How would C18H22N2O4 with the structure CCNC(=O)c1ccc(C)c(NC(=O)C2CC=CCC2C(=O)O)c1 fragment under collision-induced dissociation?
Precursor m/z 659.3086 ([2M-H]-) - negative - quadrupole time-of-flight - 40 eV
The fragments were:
329.1507:100 311.1401:30 151.0402:17 285.1607:9 177.1030:6
Collision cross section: 248.0
